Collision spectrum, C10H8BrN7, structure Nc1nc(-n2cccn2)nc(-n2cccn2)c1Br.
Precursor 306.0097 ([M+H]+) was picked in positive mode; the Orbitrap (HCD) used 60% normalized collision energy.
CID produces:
<peaks>
94.0397	1.00
69.0444	0.52 C3H5N2+
144.9396	0.25
159.0540	0.13 C7H5N5+
67.0288	0.12 C3H3N2+
117.0320	0.10
81.0445	0.08
200.0809	0.07
237.9731	0.06 C7H5BrN5+
195.9508	0.05
160.0618	0.05 C7H6N5+
132.0430	0.04
</peaks>
